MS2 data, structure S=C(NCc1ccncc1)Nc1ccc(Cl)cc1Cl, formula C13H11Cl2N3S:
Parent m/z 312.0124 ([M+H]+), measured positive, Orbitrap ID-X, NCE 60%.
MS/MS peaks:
- +++ 30-100%: 93.0570 [C6H7N+]
- ++ 5-30%: 151.0324 [C7H7N2S+]	118.0524	80.0491 [C5H6N+]
- + 0-5%: 124.0213	109.0758 [C6H9N2+]
